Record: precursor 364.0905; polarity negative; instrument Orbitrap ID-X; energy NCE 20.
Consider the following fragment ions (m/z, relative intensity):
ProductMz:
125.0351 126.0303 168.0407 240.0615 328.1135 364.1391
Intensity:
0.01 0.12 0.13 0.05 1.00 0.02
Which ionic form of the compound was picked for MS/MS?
[M+Cl]-
Which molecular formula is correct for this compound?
C13H19N3O7
Annotated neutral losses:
ClH (hydrogen chloride) to 328.1135
Rings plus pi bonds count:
6
Chemical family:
Nucleosides, nucleotides, and analogues > Pyrimidine nucleosides
Give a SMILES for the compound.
O(CC1OC(n2ccc(NO)nc2=O)C(O)C1O)C(=O)C(C)C
